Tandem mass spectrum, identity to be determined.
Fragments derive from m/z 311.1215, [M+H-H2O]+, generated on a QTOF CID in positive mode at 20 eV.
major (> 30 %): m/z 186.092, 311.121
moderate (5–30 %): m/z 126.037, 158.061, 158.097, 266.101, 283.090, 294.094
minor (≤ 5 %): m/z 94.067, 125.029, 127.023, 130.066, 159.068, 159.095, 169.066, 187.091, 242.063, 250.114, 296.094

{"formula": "C18H20N2O2S", "name": "2-[(5-methylpyridin-2-yl)sulfinyl]-N-(1-phenylcyclobutyl)acetamide", "smiles": "N(C(=O)CS(=O)c1ccc(C)cn1)C1(c2ccccc2)CCC1"}
